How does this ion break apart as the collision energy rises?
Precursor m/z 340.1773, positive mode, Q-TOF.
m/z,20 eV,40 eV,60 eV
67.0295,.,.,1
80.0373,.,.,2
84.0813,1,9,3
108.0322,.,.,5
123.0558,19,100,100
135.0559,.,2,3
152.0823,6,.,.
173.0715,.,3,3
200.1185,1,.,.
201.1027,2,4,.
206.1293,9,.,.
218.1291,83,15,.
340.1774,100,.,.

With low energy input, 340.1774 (C18H22N5O2+) is the prominent product ion; with high energy input, 123.0558 (C6H7N2O+) is.
- Which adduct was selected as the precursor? [M+H]+
- Label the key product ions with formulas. 218.1291 C12H16N3O+; 123.0558 C6H7N2O+
- Molecular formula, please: C18H21N5O2
- Best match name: 1-[1-(3-ethyl-1H-pyrazole-5-carbonyl)piperidin-4-yl]-2,3-dihydro-1H-1,3-benzodiazol-2-one
- Structure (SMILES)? c1cccc2c1[nH]c(=O)n2C1CCN(C(=O)c2cc(CC)n[nH]2)CC1
